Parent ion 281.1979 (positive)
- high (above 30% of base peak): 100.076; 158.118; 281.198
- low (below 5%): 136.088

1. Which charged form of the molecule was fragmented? [M+H]+
2. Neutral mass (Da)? 280.1899
3. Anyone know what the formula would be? C14H24N4O2
4. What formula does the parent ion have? C14H25N4O2+
5. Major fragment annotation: 158.118 C8H16NO2+, 136.088 C7H10N3+, 100.076 C5H10NO+
6. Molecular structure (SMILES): COCCC1COCCN1Cc1nnc(C2CC2)n1C
7. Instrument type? Bruker timsTOF Pro 2
8. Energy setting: 20 eV
9. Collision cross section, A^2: 166.4
